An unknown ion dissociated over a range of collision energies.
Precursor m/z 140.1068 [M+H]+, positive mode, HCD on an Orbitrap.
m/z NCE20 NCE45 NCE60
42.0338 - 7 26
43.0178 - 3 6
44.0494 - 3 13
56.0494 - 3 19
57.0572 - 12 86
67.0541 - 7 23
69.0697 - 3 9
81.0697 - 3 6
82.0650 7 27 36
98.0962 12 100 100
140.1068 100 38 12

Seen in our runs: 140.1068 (C8H14NO+) tops the low-energy scan, 98.0962 (C6H12N+) tops the high-energy scan.
{"formula": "C8H13NO", "smiles": "O=C1CC2CCC(C1)N2C", "name": "(1R,5S)-8-methyl-8-azabicyclo[3.2.1]octan-3-one", "reported_from": "Hyoscyamus albus, Datura stramonium, Brugmansia arborea, Hyoscyamus niger and 7 more"}
